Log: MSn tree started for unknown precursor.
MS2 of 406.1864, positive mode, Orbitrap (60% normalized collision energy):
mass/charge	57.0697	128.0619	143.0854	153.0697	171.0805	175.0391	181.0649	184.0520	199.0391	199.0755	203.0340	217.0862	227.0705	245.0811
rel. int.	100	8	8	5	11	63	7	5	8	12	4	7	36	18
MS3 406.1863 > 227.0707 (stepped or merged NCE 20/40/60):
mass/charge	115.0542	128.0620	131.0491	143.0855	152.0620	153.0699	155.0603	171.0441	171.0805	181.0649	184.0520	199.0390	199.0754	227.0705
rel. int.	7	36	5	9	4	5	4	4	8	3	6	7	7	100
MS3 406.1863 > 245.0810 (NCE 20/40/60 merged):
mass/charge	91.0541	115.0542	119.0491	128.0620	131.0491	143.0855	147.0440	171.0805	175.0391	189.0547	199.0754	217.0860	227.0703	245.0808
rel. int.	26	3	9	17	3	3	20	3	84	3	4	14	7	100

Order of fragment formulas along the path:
C21H28NO7+ -(C7H17NO4)-> C14H11O3+
C21H28NO7+ -(C7H15NO3)-> C14H13O4+
{"adduct": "[M+NH4]+", "formula": "C21H24O7", "class": "Pyranocoumarins", "smiles": "CCC(C)C(=O)OC1C(OC(C)=O)c2c(ccc3ccc(=O)oc23)OC1(C)C", "name": "Visnadine"}
